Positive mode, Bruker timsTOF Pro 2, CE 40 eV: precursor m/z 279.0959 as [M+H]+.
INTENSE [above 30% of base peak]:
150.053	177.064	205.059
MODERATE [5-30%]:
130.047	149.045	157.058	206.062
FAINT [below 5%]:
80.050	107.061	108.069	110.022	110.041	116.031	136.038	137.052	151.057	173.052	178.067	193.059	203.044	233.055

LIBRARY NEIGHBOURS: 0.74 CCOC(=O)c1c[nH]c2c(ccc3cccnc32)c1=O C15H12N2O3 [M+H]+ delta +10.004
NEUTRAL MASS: 278.0878
CANDIDATE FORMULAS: C11H13F3N2O3 (+2.9 ppm), C7H12F2N8S (+4.5 ppm), C11H16F2N2O2S (-5.1 ppm), C12H20FO2PS (-7.0 ppm); 32 CHNOPSFCl formulas within 10 ppm
FORMULA: C11H13F3N2O3
FRAGMENTS: 205.059 C8H8F3N2O+; 193.059 C7H8F3N2O+; 177.064 C7H8F3N2+; 150.053 C6H7F3N+; 149.045 C6H6F3N+
GROUPS: amide, pyridine, trifluoromethyl
NAME: 2-ethoxy-N-[2-oxo-1-(2,2,2-trifluoroethyl)-1,2-dihydropyridin-3-yl]acetamide
SMILES: CCOCC(=O)Nc1cccn(CC(F)(F)F)c1=O
